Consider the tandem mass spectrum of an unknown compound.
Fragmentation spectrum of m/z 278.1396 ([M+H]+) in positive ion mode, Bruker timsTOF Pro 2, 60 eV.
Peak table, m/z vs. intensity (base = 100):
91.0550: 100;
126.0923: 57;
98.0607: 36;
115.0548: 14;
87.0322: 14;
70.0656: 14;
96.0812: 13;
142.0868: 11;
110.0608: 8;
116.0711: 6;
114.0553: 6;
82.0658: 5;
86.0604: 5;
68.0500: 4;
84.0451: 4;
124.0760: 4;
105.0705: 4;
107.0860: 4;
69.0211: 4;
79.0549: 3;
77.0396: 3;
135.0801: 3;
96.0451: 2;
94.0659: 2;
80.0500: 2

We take [M+H]+, so the intact neutral weighs 278.1396 - 1.0073 = 277.1323 Da.
At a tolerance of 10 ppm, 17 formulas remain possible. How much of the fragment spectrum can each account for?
C8H19N7O2S +0.8 ppm, 96%
C15H19NO4 +3.3 ppm, 100%
C9H20N5O3P +7.0 ppm, 96%
C8H16FN7O3 +8.9 ppm, 100%
C10H17F2N5O2 -9.8 ppm, 96%
Coverage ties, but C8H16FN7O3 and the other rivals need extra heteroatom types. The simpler C15H19NO4 is right (+3.3 ppm; RDBE 7).
Main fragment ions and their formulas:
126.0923 C7H12NO+, loss of C8H8O3
115.0548 C9H7+, loss of C6H13NO4
98.0607 C5H8NO+, loss of C10H12O3
96.0812 C6H10N+, loss of C9H10O4
91.0550 C7H7+, loss of C8H13NO4
87.0322 C3H5NO2+, loss of C12H15O2
70.0656 C4H8N+, loss of C11H12O4; pyrrolinium (proline/pyrrolidine immonium)
Candidate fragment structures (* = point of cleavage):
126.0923 *C1CCN(C(=O)C(*)C)C1
91.0550 *c1ccc(C)cc1
70.0656 *C1CCN(*)C1
Our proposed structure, Cc1ccc(OC(C)C(=O)N2CCC(C(=O)O)C2)cc1, matches the formula C15H19NO4.
